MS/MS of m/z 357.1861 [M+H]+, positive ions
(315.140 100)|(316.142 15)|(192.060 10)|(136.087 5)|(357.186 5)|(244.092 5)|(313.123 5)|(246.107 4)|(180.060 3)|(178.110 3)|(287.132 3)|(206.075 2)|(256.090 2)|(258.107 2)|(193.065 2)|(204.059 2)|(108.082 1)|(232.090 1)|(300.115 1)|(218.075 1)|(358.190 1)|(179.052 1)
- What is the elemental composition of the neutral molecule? C18H24N6S
- Formula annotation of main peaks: 315.140 C15H19N6S+, 313.123 C15H17N6S+, 244.092 C13H14N3S+, 192.060 C9H10N3S+, 136.087 C7H10N3+
- Propose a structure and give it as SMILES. CCc1cc2c(N3CCC(c4nncn4C(C)C)CC3)ncnc2s1
- Instrument: Bruker timsTOF Pro 2
- Collision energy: 40 eV
- CCS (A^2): 182.9
